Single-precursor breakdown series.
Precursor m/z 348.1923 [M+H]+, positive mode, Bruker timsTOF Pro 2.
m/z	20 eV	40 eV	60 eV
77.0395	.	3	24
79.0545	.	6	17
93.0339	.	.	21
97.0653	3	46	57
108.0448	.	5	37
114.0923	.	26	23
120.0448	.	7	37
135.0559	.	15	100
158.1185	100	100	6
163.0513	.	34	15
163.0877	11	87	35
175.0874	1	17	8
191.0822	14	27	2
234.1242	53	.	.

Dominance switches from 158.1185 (C8H16NO2+) to 135.0559 (C7H7N2O+) across the collision energy range.
Product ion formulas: 234.1242 C12H16N3O2+; 191.0822 C10H11N2O2+; 175.0874 C10H11N2O+; 163.0877 C9H11N2O+; 163.0513 C8H7N2O2+; 158.1185 C8H16NO2+; 135.0559 C7H7N2O+; 114.0923 C6H12NO+. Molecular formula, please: C18H25N3O4. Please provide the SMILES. CCOc1ccc(-c2noc(CN(C)C3(CO)CCOCC3)n2)cc1.
